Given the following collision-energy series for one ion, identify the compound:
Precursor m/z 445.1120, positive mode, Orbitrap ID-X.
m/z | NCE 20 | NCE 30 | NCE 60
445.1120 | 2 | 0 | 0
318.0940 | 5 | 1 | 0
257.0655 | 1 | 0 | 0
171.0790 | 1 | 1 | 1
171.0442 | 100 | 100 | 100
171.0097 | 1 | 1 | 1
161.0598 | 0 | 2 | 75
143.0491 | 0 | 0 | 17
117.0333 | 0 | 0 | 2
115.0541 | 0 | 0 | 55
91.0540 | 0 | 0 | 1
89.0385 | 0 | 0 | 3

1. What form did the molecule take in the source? [M+H]+
2. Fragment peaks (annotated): 171.0442 C11H7O2+, 143.0491 C10H7O+, 115.0541 C9H7+
3. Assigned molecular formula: C23H19ClF2N2O3
4. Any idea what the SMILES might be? O=C(Nc1ccc(Cl)cc1)C1CN(C(=O)c2cccc(-c3ccco3)c2)CC(F)(F)C1
